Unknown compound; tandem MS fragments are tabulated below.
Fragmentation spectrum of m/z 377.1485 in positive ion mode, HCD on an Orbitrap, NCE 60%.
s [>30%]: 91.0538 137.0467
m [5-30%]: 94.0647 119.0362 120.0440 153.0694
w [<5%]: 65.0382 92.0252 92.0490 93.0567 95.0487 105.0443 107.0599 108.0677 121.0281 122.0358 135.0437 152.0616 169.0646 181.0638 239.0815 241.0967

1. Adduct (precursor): [M+H]+
2. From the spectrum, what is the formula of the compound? C22H20N2O4
3. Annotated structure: COc1cc(C=NNc2ccccc2C(=O)O)ccc1OCc1ccccc1
